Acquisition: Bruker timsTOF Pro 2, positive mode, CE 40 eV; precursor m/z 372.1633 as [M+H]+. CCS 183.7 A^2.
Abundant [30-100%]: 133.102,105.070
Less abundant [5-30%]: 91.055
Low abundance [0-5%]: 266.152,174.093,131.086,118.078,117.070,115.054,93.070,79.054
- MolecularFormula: C21H25NO3S
- Proposed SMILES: c1cc(C(C)C)ccc1CS(=O)(=O)CC(=O)N1CCc2ccccc2C1
- Molecule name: 2-{[4-(propan-2-yl)phenyl]methanesulfonyl}-1-(1,2,3,4-tetrahydroisoquinolin-2-yl)ethan-1-one
